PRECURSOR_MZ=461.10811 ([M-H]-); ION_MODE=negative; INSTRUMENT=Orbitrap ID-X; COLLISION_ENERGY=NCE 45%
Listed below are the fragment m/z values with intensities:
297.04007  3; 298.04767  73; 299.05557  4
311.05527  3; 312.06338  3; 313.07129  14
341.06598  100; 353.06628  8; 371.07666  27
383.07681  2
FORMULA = C22H22O11
NAME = Isoscoparin
SMILES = COc1cc(-c2cc(=O)c3c(O)c(C4OC(CO)C(O)C(O)C4O)c(O)cc3o2)ccc1O
